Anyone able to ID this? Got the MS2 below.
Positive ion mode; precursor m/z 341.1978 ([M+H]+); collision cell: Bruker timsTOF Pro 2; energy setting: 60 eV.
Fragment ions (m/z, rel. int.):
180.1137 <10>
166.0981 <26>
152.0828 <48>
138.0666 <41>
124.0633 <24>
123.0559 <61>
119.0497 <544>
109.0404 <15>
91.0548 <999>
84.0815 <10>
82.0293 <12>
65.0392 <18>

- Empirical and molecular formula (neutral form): C19H24N4O2
- Translate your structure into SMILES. COc1nc(C)cc(N2CCCN(C(=O)c3cccc(C)c3)CC2)n1
